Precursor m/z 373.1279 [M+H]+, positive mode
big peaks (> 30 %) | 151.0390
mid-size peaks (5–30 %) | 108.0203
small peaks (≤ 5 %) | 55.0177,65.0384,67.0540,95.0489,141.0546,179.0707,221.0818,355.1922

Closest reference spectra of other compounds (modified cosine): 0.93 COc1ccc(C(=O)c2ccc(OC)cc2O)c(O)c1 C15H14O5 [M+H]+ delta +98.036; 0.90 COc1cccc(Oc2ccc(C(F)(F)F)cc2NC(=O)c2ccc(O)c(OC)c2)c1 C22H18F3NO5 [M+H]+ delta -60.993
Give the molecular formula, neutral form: C20H20O7
Which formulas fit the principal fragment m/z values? 151.0390 C8H7O3+; 108.0203 C6H4O2+; 95.0489 C6H7O+; 67.0540 C5H7+; 65.0384 C5H5+
In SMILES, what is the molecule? COc1cc(C(=O)C2(C)OC2(C)C(=O)c2ccc(O)c(OC)c2)ccc1O
Instrument: Orbitrap ID-X
Energy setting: stepped or merged NCE 20/30/60
